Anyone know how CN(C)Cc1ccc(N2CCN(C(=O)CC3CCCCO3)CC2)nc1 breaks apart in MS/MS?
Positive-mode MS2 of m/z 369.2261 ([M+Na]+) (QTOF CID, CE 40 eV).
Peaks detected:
188.0832,100
170.0728,26
216.1490,19
134.0704,17
135.0763,14
216.1680,13
270.1630,13
83.0480,4
135.0566,3
